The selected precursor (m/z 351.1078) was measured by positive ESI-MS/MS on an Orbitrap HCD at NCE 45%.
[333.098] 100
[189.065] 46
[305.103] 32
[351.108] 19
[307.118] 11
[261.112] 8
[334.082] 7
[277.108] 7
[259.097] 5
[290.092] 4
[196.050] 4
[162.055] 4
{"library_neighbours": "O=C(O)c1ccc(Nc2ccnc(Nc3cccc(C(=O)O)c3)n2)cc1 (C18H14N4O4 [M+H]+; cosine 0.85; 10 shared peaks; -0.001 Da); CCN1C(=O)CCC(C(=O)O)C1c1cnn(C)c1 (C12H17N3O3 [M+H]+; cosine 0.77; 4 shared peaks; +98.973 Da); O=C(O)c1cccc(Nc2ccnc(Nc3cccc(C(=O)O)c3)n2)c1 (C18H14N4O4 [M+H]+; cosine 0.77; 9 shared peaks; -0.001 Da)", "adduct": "[M+H]+", "neutral_mass": "350.1015", "formula": "C18H14N4O4", "fragments": "333.098 C18H13N4O3+; 307.118 C17H15N4O2+; 305.103 C17H13N4O2+", "smiles": "O=C(O)c1ccc(Nc2nccc(Nc3cccc(C(=O)O)c3)n2)cc1"}
